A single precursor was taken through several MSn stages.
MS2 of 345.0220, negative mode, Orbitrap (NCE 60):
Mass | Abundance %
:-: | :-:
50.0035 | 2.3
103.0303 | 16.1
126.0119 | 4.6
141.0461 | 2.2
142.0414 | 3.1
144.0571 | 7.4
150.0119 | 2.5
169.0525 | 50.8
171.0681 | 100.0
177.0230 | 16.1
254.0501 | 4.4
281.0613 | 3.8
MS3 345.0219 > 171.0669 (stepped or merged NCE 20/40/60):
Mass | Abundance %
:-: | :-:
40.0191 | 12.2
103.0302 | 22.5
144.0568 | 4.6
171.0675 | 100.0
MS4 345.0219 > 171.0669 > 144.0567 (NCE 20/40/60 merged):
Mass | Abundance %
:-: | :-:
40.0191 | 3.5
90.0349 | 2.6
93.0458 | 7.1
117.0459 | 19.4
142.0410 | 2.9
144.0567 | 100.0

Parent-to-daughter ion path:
C15H10ClN4O2S- -(C6H3ClO2S)-> C9H7N4- -(CHN)-> C8H6N3-
Question: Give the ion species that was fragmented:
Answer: [M-H]-
Question: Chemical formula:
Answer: C15H11ClN4O2S
Question: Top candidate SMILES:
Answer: O=S(=O)(Nc1ccc(-c2cncnc2)cn1)c1cccc(Cl)c1
